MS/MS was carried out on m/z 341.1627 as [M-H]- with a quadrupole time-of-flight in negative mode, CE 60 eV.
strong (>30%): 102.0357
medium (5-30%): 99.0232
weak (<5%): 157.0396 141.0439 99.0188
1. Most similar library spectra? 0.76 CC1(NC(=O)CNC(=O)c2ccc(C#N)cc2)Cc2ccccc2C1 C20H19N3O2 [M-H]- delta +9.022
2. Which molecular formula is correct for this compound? C18H22N4O3
3. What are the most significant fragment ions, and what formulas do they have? 141.0439 C9H5N2-; 102.0357 C7H4N-; 99.0188 C3H3N2O2-
4. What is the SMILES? N#Cc1ccc(C(=O)NCC(=O)NCCC(=O)N2CCCCC2)cc1
